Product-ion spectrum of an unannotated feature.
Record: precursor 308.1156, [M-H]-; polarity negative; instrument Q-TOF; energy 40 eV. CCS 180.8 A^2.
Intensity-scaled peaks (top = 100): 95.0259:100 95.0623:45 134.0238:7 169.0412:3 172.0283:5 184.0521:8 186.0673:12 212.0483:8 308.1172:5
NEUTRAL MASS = 309.1226
FRAGMENTS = 212.0483 C11H6N3O2-, 186.0673 C10H8N3O-, 184.0521 C10H6N3O-, 95.0623 C5H7N2-, 95.0259 C4H3N2O-
FORMULA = C16H15N5O2
RDBE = 12
SMILES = c1cc(NC(=O)c2cnn(C)c2C)cc(Oc2cnccn2)c1
